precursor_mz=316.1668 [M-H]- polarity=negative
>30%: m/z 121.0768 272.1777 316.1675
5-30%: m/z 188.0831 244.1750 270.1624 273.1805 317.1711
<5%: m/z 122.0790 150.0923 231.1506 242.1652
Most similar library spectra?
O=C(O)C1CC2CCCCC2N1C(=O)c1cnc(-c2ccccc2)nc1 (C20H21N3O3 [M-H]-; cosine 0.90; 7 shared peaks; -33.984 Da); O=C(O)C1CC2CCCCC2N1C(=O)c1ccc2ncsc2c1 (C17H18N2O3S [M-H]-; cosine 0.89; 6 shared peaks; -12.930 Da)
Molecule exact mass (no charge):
317.1739
Anyone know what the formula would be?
C17H23N3O3
Assign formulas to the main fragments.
272.1777 C16H22N3O-; 270.1624 C16H20N3O-; 121.0768 C7H9N2-
Anyone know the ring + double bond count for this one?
8
Functional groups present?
carboxylic acid; amide; pyrrolidine
Name:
1-(3-ethyl-6-methylpyridazine-4-carbonyl)-octahydro-1H-indole-2-carboxylic acid
Propose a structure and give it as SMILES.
CCc1nnc(C)cc1C(=O)N1C(C(=O)O)CC2CCCCC21
Instrument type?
Bruker timsTOF Pro 2
CE:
20/40/60 eV combined
CCS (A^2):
177.4
